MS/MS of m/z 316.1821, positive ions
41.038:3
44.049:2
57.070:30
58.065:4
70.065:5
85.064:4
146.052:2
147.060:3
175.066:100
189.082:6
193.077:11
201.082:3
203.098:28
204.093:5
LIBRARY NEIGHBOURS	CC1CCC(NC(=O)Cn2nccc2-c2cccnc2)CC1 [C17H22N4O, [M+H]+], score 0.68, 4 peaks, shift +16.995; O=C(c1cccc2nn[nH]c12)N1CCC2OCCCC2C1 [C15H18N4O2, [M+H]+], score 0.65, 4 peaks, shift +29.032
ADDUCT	[M+H]+
FORMULA	C18H22FN3O
FRAGMENTS	204.093 C11H11FN3+, 203.098 C12H12FN2+, 189.082 C11H10FN2+, 175.066 C10H8FN2+, 85.064 C5H9O+, 70.065 C4H8N+, 58.065 C3H8N+, 57.070 C4H9+
GROUPS	amide; benzene ring; pyrazole; aryl fluoride
NAME	1-[2-(4-FLUOROPHENYL)-4H,5H,6H,7H,8H-PYRAZOLO[1,5-A][1,4]DIAZEPIN-5-YL]PENTAN-1-ONE
SMILES	CCCCC(=O)N1CCCn2nc(-c3ccc(F)cc3)cc2C1
INSTRUMENT	Orbitrap ID-X
COLLISION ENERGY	60% (normalized)
